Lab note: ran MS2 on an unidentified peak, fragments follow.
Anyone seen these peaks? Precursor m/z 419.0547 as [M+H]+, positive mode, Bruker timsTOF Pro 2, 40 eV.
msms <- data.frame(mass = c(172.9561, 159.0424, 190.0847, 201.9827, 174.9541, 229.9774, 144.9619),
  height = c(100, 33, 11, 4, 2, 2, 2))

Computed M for [M+H]+: 419.0547 - 1.0073 = 418.0474
formula_candidates=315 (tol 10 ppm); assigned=C18H15Cl2F3N2O2; error=+2.8 ppm; rdbe=10
Subformula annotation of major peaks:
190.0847 C9H11F3N+, loss of C9H5Cl2NO2
172.9561 C7H3Cl2O+, loss of C11H13F3N2O
159.0424 C8H6F3+, loss of C10H10Cl2N2O2
Result: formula C18H15Cl2F3N2O2, SMILES CN(Cc1ccc(C(F)(F)F)cc1)C(=O)CNC(=O)c1ccc(Cl)cc1Cl
Isomers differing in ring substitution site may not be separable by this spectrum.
